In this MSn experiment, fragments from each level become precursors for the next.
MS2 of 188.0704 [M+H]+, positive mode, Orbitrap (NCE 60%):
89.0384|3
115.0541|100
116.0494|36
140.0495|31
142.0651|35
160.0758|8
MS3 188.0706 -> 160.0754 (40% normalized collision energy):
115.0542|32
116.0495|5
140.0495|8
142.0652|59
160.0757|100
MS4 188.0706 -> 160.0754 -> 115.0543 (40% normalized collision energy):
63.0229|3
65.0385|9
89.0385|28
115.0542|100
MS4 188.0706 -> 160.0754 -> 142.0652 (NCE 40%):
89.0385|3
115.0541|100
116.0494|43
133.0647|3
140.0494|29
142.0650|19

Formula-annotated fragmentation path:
C11H10NO2+ -(CO)-> C10H10NO+ -(CH3NO)-> C9H7+
C11H10NO2+ -(CO)-> C10H10NO+ -(H2O)-> C10H8N+
Formula	C11H9NO2
Class	Organoheterocyclic compounds > Quinolines and derivatives
Smiles	Cc1cc(C(=O)O)nc2ccccc12
